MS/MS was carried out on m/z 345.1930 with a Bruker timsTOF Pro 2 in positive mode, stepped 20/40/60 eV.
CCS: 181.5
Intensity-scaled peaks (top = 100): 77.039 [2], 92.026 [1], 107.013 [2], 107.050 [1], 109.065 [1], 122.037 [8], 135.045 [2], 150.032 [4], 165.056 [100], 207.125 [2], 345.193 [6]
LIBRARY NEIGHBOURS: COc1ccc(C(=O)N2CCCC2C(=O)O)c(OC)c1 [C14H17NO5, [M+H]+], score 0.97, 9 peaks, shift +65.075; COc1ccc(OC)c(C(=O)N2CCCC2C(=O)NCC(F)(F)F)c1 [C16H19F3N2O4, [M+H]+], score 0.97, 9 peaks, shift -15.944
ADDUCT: [M+H]+
NEUTRAL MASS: 344.1848
FORMULA: C18H24N4O3
FRAGMENTS: 165.056 C9H9O3+
SMILES: CCn1cnnc1C1CCN(C(=O)c2ccc(OC)cc2OC)CC1
